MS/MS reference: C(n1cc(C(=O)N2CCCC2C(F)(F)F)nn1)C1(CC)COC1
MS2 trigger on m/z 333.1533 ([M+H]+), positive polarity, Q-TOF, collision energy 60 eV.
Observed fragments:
m/z (Th) = 77.0194 77.0391 79.0551 80.0505 81.0700 82.0293 83.0291 83.0729 91.0352 93.0576 96.0193 98.0214 103.0357 108.0810 110.0211 120.0614 124.0380 138.0523 140.0686 152.0685
I(rel) = 28 75 71 29 42 65 36 30 34 49 57 90 100 29 44 28 33 51 83 83
CCS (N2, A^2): 171.2
